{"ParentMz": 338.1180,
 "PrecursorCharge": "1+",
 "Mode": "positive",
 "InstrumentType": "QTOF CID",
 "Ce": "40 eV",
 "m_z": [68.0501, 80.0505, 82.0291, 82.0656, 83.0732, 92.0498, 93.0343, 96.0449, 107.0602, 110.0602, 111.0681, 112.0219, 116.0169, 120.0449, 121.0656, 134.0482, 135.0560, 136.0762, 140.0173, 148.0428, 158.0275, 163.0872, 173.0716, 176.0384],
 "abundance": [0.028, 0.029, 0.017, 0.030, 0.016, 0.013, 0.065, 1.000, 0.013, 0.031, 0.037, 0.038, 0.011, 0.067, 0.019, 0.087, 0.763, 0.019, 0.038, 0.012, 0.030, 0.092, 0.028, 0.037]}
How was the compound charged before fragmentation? [M+H]+. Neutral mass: 337.1096. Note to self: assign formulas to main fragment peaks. 163.0872 C9H11N2O+; 135.0560 C7H7N2O+; 134.0482 C7H6N2O+; 112.0219 C5H6NS+; 93.0343 C6H5O+. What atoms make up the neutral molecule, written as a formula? C15H19N3O4S. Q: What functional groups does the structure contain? secondary amine, benzene ring. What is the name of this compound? 2-{[3-(2-ethoxyphenyl)-1,2,4-oxadiazol-5-yl]methyl}-1lambda6-thiomorpholine-1,1-dione. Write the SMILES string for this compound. CCOc1ccccc1-c1noc(CC2CNCCS2(=O)=O)n1.
